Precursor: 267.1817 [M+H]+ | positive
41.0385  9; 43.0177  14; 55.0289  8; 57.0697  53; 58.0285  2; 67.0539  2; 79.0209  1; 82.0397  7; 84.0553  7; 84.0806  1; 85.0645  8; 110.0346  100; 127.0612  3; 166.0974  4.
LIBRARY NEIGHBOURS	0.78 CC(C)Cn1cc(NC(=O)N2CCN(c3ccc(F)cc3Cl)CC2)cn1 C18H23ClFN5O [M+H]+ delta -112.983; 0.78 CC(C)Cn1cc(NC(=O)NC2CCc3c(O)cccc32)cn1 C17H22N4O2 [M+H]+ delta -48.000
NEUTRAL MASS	266.1743
CANDIDATE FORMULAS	C13H22N4O2 (+0.6 ppm), C10H23FN4O3 (-3.7 ppm), C8H23ClN8 (+3.8 ppm)
FORMULA	C13H22N4O2
DIAGNOSTIC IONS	57.0697 = butyl cation
GROUPS	urea; pyrazole
SMILES	CC(C)Cn1cc(NC(=O)NC2(C)CCOC2)cn1
INSTRUMENT	Orbitrap ID-X
COLLISION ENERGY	NCE 60
